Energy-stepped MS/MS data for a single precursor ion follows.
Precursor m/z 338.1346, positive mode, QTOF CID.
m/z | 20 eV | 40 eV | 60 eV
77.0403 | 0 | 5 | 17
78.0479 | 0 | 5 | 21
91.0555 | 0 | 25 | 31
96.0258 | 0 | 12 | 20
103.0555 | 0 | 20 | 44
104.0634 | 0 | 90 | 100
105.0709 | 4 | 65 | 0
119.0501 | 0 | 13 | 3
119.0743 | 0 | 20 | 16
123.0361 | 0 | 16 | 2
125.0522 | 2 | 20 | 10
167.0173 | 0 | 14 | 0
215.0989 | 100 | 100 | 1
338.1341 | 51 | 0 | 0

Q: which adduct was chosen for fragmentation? [M+H]+. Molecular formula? C16H20FN3O2S. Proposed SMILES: c1cc(CNc2ncccc2F)ccc1CS(=O)(=O)NC(C)C.
